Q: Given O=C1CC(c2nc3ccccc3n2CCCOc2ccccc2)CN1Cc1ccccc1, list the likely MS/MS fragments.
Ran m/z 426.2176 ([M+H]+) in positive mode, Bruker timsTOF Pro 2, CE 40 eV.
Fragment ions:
91.054:100 107.049:7 120.081:35 135.081:5 173.070:3 186.079:3 214.108:2 307.144:64 426.216:7
